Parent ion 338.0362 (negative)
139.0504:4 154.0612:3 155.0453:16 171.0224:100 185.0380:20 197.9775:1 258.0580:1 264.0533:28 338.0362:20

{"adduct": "[M-H]-", "formula": "C14H14ClN3O3S", "smiles": "Cn1c(SCC(=O)Nc2ccc(Cl)cc2)cc(=O)n(C)c1=O", "instrument": "Orbitrap ID-X", "collision_energy": "NCE 20%"}
